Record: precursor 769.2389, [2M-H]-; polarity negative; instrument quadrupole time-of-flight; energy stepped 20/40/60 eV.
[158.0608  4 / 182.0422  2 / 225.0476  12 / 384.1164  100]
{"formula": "C20H17F2N3O3", "fragments": "384.1164 C20H16F2N3O3-; 225.0476 C10H7F2N2O2-; 158.0608 C10H8NO-", "smiles": "CC(NC(=O)c1cc2c(OC(F)F)cccc2[nH]1)c1ccc2c(c1)CC(=O)N2"}
